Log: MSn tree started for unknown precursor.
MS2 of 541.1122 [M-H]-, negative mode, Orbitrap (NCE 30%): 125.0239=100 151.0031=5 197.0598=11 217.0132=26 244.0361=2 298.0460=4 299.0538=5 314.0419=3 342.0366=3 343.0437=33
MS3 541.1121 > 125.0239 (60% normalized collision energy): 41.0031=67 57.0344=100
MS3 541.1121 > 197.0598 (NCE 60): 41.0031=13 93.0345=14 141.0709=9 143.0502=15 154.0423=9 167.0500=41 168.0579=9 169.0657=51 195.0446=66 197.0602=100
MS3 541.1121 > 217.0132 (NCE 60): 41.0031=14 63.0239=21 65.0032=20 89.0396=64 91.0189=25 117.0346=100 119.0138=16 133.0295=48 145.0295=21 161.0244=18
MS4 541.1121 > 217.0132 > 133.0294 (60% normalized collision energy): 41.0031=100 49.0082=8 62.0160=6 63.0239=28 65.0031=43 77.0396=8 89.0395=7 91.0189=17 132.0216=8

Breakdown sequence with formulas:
C30H21O10- -(C24H16O7)-> C6H5O3-
C30H21O10- -(C17H12O8)-> C13H9O2-
C30H21O10- -(C19H16O5)-> C11H5O5- -(C3O3)-> C8H5O2-
FORMULA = C30H22O10
CLASS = Phenylpropanoids and polyketides > Linear 1,3-diarylpropanoids > Chalcones and dihydrochalcones
SMILES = O=C(c1c(O)cc(O)cc1O)C(c1coc2cc(O)cc(O)c2c1=O)C(c1ccc(O)cc1)c1ccc(O)cc1
NAME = Chamaechromone
